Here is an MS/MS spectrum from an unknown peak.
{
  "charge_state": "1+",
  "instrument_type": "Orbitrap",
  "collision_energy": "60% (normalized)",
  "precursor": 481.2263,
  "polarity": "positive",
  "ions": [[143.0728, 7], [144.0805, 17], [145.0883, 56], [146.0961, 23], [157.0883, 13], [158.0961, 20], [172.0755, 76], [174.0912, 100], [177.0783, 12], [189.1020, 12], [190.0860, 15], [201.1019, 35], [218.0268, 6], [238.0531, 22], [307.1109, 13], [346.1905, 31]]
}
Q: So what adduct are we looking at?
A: [M+H]+
Q: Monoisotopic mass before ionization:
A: 480.2195
Q: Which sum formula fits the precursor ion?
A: C26H33N4O3S+
Q: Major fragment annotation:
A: 174.0912 C11H12NO+; 172.0755 C11H10NO+; 145.0883 C10H11N+
Q: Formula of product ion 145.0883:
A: C10H11N+
Q: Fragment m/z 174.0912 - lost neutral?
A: C15H21N3O2S
Q: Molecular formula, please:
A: C26H32N4O3S
Q: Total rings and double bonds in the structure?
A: 13
Q: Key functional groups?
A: amide; aniline nitrogen; sulfonamide; benzene ring; indole; pyrrolidine
Q: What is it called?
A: N-[2-(5-METHYL-1H-INDOL-3-YL)ETHYL]-4-(PYRROLIDIN-1-YL)-3-(PYRROLIDINE-1-SULFONYL)BENZAMIDE
Q: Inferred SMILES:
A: Cc1ccc2[nH]cc(CCNC(=O)c3ccc(N4CCCC4)c(S(=O)(=O)N4CCCC4)c3)c2c1
